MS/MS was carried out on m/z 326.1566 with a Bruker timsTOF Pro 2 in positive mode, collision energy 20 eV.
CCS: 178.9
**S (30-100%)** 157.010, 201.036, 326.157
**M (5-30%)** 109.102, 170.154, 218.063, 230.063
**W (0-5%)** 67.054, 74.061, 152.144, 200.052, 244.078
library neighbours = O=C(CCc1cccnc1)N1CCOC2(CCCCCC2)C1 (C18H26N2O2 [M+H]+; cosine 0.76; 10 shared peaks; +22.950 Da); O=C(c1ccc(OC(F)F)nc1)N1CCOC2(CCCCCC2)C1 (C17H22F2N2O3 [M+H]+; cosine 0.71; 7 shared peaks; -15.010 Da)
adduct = [M+H]+
formula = C17H21F2NO3
smiles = c1(O)c(F)cc(C(=O)N2CCOC(C3CCCCC3)C2)cc1F
